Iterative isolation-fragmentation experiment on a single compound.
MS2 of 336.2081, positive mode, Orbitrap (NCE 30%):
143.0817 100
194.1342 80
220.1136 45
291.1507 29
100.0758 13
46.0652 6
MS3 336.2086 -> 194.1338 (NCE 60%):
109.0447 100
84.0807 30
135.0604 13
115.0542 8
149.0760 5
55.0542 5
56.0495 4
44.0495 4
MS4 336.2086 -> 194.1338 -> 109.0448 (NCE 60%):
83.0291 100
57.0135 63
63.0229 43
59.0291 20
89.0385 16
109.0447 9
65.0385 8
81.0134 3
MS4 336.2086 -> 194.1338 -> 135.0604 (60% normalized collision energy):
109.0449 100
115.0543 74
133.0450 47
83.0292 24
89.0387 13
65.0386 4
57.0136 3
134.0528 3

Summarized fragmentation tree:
C18H27FN3O2+ -(C6H10N2O2)-> C12H17FN+ -(C5H11N)-> C7H6F+
C18H27FN3O2+ -(C6H10N2O2)-> C12H17FN+ -(C3H9N)-> C9H8F+
adduct: [M+H]+
formula: C18H26FN3O2
smiles: CN(C)C(=O)CCNC(=O)N1CCC(Cc2cccc(F)c2)CC1
